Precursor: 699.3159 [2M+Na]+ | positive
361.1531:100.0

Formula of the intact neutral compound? C20H22N2O3
Which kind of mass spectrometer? Bruker timsTOF Pro 2
Energy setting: 20 eV
CCS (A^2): 263.2
